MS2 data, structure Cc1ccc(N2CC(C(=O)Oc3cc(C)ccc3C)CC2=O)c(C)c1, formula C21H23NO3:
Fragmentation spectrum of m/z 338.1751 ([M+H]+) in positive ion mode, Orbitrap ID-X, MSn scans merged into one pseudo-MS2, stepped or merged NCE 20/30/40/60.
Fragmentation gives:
mz_values = { 51.0229,77.0385,79.0541,91.0541,95.0490,103.0541,105.0697,106.0775,117.0571,123.0802,130.0649,131.0728,132.0806,134.0963,144.0806,145.0884,146.0598,188.1069,216.1019,338.1746 };
intensity_values = { 0.04,0.20,0.21,0.08,0.16,0.10,0.28,0.04,0.04,0.07,0.06,0.04,0.07,1.00,0.07,0.06,0.11,0.46,0.11,0.97 };
ion = ["C4H3+","C6H5+","C6H7+","C7H7+","","C8H7+","C8H9+","C8H10+","C8H7N+","C8H11O+","C9H8N+","C9H9N+","C9H10N+","C9H12N+","C10H10N+","C10H11N+","C9H8NO+","C12H14NO+","C13H14NO2+","C21H24NO3+"]
